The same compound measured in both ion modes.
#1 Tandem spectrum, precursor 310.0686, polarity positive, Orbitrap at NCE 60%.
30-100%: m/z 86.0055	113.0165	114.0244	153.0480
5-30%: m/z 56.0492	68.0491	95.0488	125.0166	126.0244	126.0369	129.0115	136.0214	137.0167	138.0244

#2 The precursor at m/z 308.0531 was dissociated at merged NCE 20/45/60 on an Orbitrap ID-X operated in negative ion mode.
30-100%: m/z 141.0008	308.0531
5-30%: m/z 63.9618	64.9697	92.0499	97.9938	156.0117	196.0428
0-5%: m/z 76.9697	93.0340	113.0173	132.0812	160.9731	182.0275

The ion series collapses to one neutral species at 309.0613 from 310.0686 as [M+H]+; 309.0604 from 308.0531 as [M-H]-.
Formula: C13H15N3O2S2
Fragments: from the [M-H]- precursor, 196.0428 C9H10NO2S-; 156.0117 C6H6NO2S-; 141.0008 C6H5O2S-; 64.9697 HO2S-; 63.9618 O2S-
Smiles: C1(NS(=O)(=O)c2ccccc2)CCN(c2nccs2)C1
